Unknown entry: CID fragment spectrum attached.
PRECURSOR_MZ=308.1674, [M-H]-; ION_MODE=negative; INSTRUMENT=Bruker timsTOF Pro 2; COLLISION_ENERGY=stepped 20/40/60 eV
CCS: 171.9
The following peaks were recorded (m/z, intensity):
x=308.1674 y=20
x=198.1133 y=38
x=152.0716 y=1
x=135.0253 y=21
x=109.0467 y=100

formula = C17H24FNO3
smiles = CCOC1CC(O)(CNC(=O)Cc2cccc(F)c2)C1(C)C
